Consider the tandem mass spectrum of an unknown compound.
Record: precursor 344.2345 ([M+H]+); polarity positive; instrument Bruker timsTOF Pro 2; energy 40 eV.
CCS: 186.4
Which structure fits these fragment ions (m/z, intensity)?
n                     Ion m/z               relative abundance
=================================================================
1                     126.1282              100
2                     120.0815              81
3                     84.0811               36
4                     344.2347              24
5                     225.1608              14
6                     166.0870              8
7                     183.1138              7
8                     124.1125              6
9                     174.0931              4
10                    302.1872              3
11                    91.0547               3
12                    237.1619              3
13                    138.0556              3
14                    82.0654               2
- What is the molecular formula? C20H29N3O2
- Proposed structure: Cc1ccc(N2CC(C(=O)NC3CCN(C(C)C)CC3)CC2=O)cc1
